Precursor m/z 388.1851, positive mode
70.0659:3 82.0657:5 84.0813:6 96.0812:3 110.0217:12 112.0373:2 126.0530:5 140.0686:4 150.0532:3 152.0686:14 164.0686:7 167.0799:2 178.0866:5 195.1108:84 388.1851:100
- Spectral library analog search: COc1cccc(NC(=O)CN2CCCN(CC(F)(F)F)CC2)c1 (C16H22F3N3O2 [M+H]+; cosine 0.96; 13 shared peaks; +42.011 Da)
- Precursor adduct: [M+H]+
- Elemental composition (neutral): C18H24F3N3O3
- Main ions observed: 195.1108 C8H14F3N2+, 164.0686 C7H9F3N+, 152.0686 C6H9F3N+, 110.0217 C3H3F3N+, 84.0813 C5H10N+
- Total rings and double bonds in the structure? 7
- Translate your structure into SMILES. O=C(CN1CCCN(CC(F)(F)F)CC1)Nc1ccc2c(c1)OCCCO2
- Which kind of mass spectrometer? Bruker timsTOF Pro 2
- Which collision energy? stepped 20/40/60 eV
- Collision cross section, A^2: 192.2
